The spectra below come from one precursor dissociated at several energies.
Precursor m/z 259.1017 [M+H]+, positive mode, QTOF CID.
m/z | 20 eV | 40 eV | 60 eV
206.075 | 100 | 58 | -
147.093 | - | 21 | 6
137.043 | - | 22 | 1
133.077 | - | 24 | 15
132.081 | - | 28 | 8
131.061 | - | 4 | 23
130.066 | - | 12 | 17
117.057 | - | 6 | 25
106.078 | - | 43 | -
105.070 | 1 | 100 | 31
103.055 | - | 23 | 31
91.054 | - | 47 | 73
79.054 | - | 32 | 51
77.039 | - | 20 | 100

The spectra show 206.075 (C10H12N3S+) as the strongest signal at low energy, with 77.039 (C6H5+) taking its place at high energy.
Q: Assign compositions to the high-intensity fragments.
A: 206.075 C10H12N3S+; 106.078 C8H10+; 105.070 C8H9+; 103.055 C8H7+; 91.054 C7H7+; 77.039 C6H5+
Q: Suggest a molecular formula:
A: C13H14N4S
Q: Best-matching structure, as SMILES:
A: Cc1ccc(C)c(-n2cnnc2SCCC#N)c1
